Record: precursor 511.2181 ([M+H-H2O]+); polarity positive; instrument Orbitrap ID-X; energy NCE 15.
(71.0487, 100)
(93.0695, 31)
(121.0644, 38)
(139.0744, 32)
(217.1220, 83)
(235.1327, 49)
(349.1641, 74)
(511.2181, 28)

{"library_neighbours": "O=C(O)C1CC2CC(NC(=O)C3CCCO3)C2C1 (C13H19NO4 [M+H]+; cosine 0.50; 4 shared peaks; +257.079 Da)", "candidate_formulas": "C28H37N2O4PS (+0.4 ppm), C16H30F2N10O8 (-0.4 ppm), C25H36O12 (+1.3 ppm); 194 CHNOPSFCl formulas within 5 ppm", "formula": "C25H36O12", "fragments": "349.1641 C19H25O6+, 235.1327 C14H19O3+, 217.1220 C14H17O2+, 121.0644 C8H9O+, 93.0695 C7H9+, 71.0487 C4H7O+", "groups": "alcohol; glycoside; alkyne", "smiles": "OCC=CC#CC#CC=CCCC(CCO)OC1OC(CO)C(O)C(O)C1OC1OCC(O)C(O)C1O", "name": "Coreoside b"}
